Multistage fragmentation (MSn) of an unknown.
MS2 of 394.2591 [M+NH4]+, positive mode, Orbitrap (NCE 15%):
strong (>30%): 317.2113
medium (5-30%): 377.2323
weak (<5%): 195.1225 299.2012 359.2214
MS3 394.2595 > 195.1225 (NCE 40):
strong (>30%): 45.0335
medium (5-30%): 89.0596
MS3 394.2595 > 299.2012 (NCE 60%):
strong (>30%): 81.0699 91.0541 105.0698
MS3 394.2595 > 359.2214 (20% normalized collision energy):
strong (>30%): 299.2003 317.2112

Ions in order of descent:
C22H36NO5+ -(C2H9NO3)-> C20H27O2+
C22H36NO5+ -(H5NO)-> C22H31O4+
{"formula": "C22H32O5", "class": "Diterpenoids", "smiles": "CC(=O)OCC(=CC(=O)O)CCC1C(C=O)=CCC2C(C)(C)CCCC12C"}
